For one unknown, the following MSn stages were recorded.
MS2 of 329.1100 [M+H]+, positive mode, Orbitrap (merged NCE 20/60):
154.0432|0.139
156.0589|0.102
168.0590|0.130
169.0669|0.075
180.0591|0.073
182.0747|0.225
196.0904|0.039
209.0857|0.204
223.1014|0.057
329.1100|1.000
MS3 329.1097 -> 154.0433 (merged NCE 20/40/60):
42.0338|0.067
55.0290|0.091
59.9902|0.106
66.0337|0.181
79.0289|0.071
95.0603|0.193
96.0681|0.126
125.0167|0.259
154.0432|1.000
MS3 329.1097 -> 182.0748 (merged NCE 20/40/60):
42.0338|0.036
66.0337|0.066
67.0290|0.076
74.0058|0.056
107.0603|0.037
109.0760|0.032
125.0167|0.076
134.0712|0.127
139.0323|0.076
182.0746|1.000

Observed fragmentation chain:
C13H21N4O2S2+ -(C7H13NO2S)-> C6H8N3S+
C13H21N4O2S2+ -(C5H9NO2S)-> C8H12N3S+
Question: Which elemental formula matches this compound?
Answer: C13H20N4O2S2
Question: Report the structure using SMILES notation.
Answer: CSc1nc(C)cc(N2CCN(S(=O)(=O)C3CC3)CC2)n1
Question: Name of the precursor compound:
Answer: 4-[4-(cyclopropanesulfonyl)piperazin-1-yl]-6-methyl-2-(methylsulfanyl)pyrimidine
